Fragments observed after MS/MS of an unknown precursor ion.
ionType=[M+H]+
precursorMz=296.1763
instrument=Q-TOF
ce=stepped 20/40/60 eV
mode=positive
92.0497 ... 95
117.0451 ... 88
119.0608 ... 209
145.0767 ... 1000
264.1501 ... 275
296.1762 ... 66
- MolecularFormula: C18H21N3O
- SMILES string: COC(C)c1cccc(NCc2cn3c(C)cccc3n2)c1
- Annotated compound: 3-(1-methoxyethyl)-N-({5-methylimidazo[1,2-a]pyridin-2-yl}methyl)aniline
